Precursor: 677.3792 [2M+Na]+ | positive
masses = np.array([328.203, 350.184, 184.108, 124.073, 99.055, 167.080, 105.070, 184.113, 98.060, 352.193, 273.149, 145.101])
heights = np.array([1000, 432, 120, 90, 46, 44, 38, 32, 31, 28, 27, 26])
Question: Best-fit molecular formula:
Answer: C19H25N3O2
Question: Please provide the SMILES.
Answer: O=C(NC(CC1CC1)c1ccccc1)N1CC(N2CCCC2=O)C1
Question: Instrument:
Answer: Bruker timsTOF Pro 2
Question: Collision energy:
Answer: stepped 20/40/60 eV
Question: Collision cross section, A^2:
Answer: 248.0
